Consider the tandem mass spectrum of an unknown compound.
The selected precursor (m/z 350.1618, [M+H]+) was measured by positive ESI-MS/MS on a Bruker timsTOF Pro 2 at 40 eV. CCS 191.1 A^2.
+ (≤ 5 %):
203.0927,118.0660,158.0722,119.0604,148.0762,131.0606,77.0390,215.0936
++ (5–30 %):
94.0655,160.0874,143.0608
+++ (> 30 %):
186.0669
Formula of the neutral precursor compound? C19H19N5O2. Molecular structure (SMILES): O=C(CCNC(=O)Nc1ccn(-c2ccccc2)n1)Nc1ccccc1.
